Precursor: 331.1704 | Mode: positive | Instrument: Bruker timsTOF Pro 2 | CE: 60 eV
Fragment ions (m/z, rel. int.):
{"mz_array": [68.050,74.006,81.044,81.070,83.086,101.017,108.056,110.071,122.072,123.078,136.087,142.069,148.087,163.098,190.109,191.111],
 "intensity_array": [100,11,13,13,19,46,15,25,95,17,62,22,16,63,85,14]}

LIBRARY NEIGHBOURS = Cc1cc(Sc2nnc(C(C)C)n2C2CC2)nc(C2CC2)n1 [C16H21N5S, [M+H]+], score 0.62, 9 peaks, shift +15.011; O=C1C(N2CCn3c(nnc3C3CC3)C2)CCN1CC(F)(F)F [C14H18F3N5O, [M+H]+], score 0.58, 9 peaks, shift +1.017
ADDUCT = [M+H]+
CANDIDATE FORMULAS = C11H25F2N4O3P (-0.3 ppm), C10H21F3N6O3 (+1.2 ppm), C16H22N6S (+1.4 ppm), C8H18F4N10 (-6.3 ppm); 43 CHNOPSFCl formulas within 10 ppm
FORMULA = C16H22N6S
FRAGMENTS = 163.098 C8H11N4+; 148.087 C8H10N3+; 136.087 C7H10N3+; 122.072 C6H8N3+; 110.071 C5H8N3+; 108.056 C5H6N3+; 83.086 C6H11+; 81.070 C6H9+
SMILES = C1(c2nnc3n2CCN(c2nc(C4CCCCC4)ns2)C3)CC1
NAME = 3-cyclohexyl-5-{3-cyclopropyl-5H,6H,7H,8H-[1,2,4]triazolo[4,3-a]pyrazin-7-yl}-1,2,4-thiadiazole
